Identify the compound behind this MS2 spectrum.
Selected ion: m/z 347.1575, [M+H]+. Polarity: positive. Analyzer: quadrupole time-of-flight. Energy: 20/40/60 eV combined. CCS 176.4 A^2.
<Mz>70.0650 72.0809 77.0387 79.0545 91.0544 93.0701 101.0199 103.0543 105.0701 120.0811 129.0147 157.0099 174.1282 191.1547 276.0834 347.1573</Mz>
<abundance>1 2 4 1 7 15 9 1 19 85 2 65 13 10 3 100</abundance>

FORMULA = C19H20F2N2O2
NAME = 2,4-difluoro-6-hydroxy-N-({2-[(pyrrolidin-1-yl)methyl]phenyl}methyl)benzamide
SMILES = O=C(NCc1ccccc1CN1CCCC1)c1c(O)cc(F)cc1F
